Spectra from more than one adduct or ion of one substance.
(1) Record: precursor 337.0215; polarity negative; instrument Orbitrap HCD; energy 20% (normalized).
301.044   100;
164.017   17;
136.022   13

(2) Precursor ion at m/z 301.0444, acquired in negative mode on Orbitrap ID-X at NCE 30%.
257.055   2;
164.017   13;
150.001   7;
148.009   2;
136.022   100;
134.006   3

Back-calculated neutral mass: 302.0521 from 337.0215 as [M+Cl]-; 302.0517 from 301.0444 as [M-H]-.
1. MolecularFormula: C15H11FN2O2S
2. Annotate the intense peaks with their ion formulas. from the [M+Cl]- precursor, 301.044 C15H10FN2O2S-, 164.017 C8H6NOS-, 136.022 C7H6NS-
3. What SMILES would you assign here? O=C(Cn1c(=O)sc2ccccc21)Nc1cccc(F)c1
4. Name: N-(3-fluorophenyl)-2-(2-oxo-1,3-benzothiazol-3(2H)-yl)acetamide
